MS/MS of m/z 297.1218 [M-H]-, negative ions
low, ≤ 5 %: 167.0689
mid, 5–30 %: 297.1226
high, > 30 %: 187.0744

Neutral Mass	298.1293
Candidate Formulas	C15H17F3N2O (-0.7 ppm), C17H21ClF2 (-3.0 ppm), C10H15FN8O2 (-3.8 ppm); 33 CHNOPSFCl formulas within 10 ppm
Formula	C15H17F3N2O
Smiles	CC(CC#N)NC(=O)C(C)(C)c1cccc(C(F)(F)F)c1
Name	N-(1-cyanopropan-2-yl)-2-methyl-2-[3-(trifluoromethyl)phenyl]propanamide
Instrument	Bruker timsTOF Pro 2
Collision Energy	stepped 20/40/60 eV
Ccs	176.7
